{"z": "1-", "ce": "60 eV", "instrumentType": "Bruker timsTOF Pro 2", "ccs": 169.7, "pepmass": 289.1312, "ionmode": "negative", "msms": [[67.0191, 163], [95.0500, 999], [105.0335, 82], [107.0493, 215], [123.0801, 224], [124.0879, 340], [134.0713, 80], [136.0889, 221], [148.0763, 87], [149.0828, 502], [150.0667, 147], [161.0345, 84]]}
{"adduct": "[M-H]-", "formula": "C14H18N4O3", "name": "4-(furan-2-carbonyl)-2-(3-propyl-1H-1,2,4-triazol-5-yl)morpholine", "smiles": "CCCc1n[nH]c(C2CN(C(=O)c3ccco3)CCO2)n1"}
